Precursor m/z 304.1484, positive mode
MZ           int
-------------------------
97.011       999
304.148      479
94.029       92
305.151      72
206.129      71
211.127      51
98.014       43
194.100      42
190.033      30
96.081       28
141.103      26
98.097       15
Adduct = [M+H]+
Candidate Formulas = C10H20F3N3O4 (+1.8 ppm), C16H21N3OS (+1.9 ppm), C13H19F2N3O3 (+5.5 ppm), C11H21F4N3S (+6.2 ppm); 28 CHNOPSFCl formulas within 10 ppm
Formula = C16H21N3OS
Fragments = 211.127 C11H19N2S+, 206.129 C11H16N3O+, 194.100 C11H16NS+, 97.011 C5H5S+, 94.029 C5H4NO+
Rdbe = 8
Groups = amide; tertiary amine; piperidine; thiophene
Smiles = O=C(NCC1CCN(Cc2cccs2)CC1)c1cc[nH]c1
Instrument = Bruker timsTOF Pro 2
Collision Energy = stepped 20/40/60 eV
Ccs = 170.0
